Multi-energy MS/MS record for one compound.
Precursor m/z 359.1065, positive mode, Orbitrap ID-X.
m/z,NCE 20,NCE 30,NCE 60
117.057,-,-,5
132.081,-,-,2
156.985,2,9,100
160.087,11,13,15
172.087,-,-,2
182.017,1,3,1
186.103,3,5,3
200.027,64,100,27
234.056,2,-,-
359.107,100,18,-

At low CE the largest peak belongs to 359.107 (C18H17ClFN4O+); by high CE, 156.985 (C7H3ClFO+) is largest.
Question: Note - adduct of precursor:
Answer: [M+H]+
Question: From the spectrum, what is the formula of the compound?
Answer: C18H16ClFN4O
Question: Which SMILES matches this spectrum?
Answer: Cc1cc(-c2cccnc2)nn1CCNC(=O)c1c(F)cccc1Cl
